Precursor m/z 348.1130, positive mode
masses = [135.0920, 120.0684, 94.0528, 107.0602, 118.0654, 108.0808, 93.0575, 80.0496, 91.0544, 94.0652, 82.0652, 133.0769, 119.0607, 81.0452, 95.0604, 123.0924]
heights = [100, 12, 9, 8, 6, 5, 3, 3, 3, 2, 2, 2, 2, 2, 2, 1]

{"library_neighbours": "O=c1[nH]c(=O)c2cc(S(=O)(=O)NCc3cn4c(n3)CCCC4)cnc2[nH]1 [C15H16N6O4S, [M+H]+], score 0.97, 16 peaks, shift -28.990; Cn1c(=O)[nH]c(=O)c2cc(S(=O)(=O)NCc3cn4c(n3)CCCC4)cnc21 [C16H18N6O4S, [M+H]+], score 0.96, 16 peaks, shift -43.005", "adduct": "[M+H]+", "neutral_mass": "347.1052", "candidate_formulas": "C15H17N5O3S (+1.5 ppm), C17H18ClN3O3 (+5.9 ppm), C15H14FN5O4 (+7.9 ppm); 82 CHNOPSFCl formulas within 10 ppm", "formula": "C15H17N5O3S", "rdbe": "10", "name": "N-({5H,6H,7H,8H-imidazo[1,2-a]pyridin-2-yl}methyl)-2-oxo-2,3-dihydro-1H-1,3-benzodiazole-5-sulfonamide", "smiles": "c12ccc(S(=O)(=O)NCc3cn4c(n3)CCCC4)cc1[nH]c(=O)[nH]2", "instrument": "Bruker timsTOF Pro 2", "collision_energy": "60 eV", "ccs": "187.1"}
